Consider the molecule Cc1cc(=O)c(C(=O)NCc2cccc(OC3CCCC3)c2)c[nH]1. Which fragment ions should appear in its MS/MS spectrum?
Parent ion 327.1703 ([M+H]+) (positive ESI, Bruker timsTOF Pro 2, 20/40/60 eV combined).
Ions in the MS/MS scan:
big peaks, >30%: 107.0495; 175.1124. mid-size peaks, 5-30%: 77.0387; 79.0544; 136.0399; 259.1084; 327.1709.
CCS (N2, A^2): 192.5
